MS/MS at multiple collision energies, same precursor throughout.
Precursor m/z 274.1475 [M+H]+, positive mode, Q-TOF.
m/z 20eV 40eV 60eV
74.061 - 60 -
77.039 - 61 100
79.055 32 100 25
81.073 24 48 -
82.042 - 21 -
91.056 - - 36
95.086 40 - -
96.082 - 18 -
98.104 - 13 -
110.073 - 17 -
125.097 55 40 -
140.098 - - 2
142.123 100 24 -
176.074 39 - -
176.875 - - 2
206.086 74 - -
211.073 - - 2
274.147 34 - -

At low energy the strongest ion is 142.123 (C8H16NO+), but at high energy 77.039 (C6H5+) outgrows it.
{"fragments": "206.086 C8H16NO3S+; 176.074 C7H14NO2S+; 142.123 C8H16NO+; 125.097 C8H13O+; 110.073 C7H10O+; 96.082 C6H10N+; 95.086 C7H11+; 91.056 C7H7+", "formula": "C13H23NO3S", "smiles": "O=S(=O)(CC1CCC1)NC1CCOC2(CCC2)C1"}
